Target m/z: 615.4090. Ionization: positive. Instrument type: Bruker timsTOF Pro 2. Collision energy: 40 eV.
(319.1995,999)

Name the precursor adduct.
[2M+Na]+
Provide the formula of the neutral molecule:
C16H28N2O3
